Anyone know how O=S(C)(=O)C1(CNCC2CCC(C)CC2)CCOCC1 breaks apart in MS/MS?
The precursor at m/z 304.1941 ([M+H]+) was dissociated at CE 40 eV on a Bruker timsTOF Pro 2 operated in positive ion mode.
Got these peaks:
strong (>30%): 97.065 [C6H9O+] 224.201 [C14H26NO+]
medium (5-30%): 67.055 [C5H7+] 69.071 [C5H9+] 79.055 [C6H7+] 96.081 [C6H10N+] 111.117 [C8H15+] 114.092 [C6H12NO+] 128.107 [C7H14NO+]
weak (<5%): 77.039 [C6H5+] 81.071 [C6H9+] 128.144 [C8H18N+] 304.194 [C15H30NO3S+]
